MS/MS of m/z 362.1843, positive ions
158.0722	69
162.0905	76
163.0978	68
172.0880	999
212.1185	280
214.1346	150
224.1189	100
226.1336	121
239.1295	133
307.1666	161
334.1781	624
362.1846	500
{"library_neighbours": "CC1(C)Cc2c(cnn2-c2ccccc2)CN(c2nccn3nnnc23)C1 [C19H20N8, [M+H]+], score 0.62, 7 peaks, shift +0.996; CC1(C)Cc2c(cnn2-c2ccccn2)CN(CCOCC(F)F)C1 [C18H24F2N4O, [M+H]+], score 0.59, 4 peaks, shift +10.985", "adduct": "[M+H]+", "neutral_mass": "361.1763", "formula": "C18H19N9", "fragments": "239.1295 C14H15N4+, 226.1336 C14H16N3+, 214.1346 C13H16N3+, 212.1185 C13H14N3+, 172.0880 C10H10N3+", "smiles": "c1ccc(-n2ncc3c2CC(C)(C)CN(c2nccn4nnnc24)C3)nc1", "instrument": "Bruker timsTOF Pro 2", "collision_energy": "20 eV", "ccs": "183.9"}
